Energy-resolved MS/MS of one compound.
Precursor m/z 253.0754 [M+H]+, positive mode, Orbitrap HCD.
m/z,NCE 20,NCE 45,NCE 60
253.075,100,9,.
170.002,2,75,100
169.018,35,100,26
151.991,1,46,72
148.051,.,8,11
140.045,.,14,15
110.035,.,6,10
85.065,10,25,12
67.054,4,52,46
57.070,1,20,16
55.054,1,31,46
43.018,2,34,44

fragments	169.018 C5H5N4OS+, 151.991 C5H2N3OS+, 85.065 C5H9O+, 67.054 C5H7+, 57.070 C4H9+, 55.054 C4H7+, 43.018 C2H3O+
formula	C10H12N4O2S
smiles	O=c1[nH]c(=S)n(CC2CCCO2)c2nc[nH]c12
